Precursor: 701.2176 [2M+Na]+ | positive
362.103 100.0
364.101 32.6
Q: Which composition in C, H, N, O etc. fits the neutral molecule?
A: C19H18ClN3O
Q: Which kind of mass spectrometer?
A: Bruker timsTOF Pro 2
Q: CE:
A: 20/40/60 eV combined
Q: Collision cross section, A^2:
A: 256.6
